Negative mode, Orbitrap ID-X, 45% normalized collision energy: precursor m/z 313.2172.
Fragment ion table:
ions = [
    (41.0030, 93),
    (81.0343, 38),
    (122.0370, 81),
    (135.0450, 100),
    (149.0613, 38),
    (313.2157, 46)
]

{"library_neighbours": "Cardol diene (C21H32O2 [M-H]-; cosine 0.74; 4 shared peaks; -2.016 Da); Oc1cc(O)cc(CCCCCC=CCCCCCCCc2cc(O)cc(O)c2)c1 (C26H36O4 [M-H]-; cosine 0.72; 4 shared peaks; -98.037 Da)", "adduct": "[M-H]-", "neutral_mass": "314.2246", "candidate_formulas": "C21H30O2 (-0.3 ppm), C16H31ClN4 (+2.4 ppm), C14H30N6S (-2.5 ppm), C16H30F4O (+3.8 ppm), C18H31FO3 (-4.0 ppm); 7 CHNOPSFCl formulas within 5 ppm", "formula": "C21H30O2", "rdbe": "7", "class": "Benzenediols", "smiles": "C=CCC=CCC=CCCCCCCCc1cc(O)cc(O)c1", "name": "Cardol triene", "main_family": "Anacardiaceae"}
